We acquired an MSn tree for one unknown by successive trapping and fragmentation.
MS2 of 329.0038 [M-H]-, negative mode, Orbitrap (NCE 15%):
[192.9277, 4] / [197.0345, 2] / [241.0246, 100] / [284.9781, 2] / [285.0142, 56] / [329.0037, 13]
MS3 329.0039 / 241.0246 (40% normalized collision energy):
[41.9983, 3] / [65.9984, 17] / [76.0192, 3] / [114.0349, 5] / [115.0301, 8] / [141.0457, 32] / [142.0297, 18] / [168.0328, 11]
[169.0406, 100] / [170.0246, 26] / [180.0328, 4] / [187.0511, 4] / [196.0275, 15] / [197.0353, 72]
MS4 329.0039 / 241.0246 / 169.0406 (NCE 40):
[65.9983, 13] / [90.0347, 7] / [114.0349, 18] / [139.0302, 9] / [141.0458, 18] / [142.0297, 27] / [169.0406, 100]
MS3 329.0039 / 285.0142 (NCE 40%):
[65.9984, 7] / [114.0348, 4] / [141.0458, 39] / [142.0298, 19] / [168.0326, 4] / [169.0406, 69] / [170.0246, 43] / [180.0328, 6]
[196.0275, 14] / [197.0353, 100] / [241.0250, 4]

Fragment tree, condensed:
C14H5N2O8-, minus C2O4 gives C12H5N2O4-
C14H5N2O8-, minus CO2 gives C13H5N2O6-
What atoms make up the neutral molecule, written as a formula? C14H6N2O8. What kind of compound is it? Quinolines and derivatives / Pyrroloquinolines. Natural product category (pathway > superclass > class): Alkaloids > Nicotinic acid alkaloids > Pyridine alkaloids. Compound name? pyrroloquinoline quinone. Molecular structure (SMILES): OC(=O)c1cc2c([nH]1)-c1c(C(=O)O)cc(C(=O)O)nc1C(=O)C2=O. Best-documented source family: Theonellidae.
